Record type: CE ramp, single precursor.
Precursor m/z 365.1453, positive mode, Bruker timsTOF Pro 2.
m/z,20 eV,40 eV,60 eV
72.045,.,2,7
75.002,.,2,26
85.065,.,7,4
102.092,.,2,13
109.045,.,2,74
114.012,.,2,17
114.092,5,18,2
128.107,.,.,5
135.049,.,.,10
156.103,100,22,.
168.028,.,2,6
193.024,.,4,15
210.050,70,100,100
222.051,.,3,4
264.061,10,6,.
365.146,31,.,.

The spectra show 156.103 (C8H14NO2+) as the strongest signal at low energy, with 210.050 (C9H9FN3S+) taking its place at high energy.
Question: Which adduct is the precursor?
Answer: [M+H]+
Question: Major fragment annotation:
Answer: 264.061 C12H11FN3OS+; 210.050 C9H9FN3S+; 193.024 C9H6FN2S+; 156.103 C8H14NO2+; 114.092 C6H12NO+; 114.012 C3H4N3S+; 109.045 C7H6F+; 102.092 C5H12NO+
Question: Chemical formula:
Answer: C17H21FN4O2S
Question: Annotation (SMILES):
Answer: CC(C)(C)C(=O)NCCC(=O)Nc1nnc(Cc2cccc(F)c2)s1
